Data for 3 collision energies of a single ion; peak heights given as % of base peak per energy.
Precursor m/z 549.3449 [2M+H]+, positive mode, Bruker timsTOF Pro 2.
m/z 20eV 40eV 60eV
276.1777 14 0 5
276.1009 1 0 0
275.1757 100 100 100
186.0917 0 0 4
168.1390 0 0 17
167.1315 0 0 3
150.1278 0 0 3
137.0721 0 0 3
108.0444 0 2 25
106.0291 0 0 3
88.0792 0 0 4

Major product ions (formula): 275.1757 C16H23N2O2+, 168.1390 C10H18NO+, 108.0444 C6H6NO+
Q: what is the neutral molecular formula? C16H22N2O2
What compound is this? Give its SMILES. CC1(C)CN(C(=O)c2cccnc2)CC2(CCCC2)O1
